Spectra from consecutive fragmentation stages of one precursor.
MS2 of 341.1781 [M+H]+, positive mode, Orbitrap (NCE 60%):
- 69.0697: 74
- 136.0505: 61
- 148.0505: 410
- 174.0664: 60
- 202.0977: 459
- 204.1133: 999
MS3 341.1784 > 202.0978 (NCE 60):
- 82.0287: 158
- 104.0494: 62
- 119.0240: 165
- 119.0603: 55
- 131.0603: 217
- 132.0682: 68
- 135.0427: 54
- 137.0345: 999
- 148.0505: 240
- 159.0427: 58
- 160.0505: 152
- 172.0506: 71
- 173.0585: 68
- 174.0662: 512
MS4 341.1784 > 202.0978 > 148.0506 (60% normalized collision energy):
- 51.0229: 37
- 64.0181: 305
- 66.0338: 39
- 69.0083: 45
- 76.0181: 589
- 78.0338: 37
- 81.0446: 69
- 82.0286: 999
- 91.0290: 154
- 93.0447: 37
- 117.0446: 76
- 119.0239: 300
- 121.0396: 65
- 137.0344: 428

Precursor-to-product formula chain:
C16H23F2N4O2+ -(C5H11F2NO)-> C11H12N3O+ -(C4H6)-> C7H6N3O+
formula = C16H22F2N4O2
smiles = O=C(Nc1ccc(N2CCCCC2)nc1)N1CCOCC(F)(F)C1
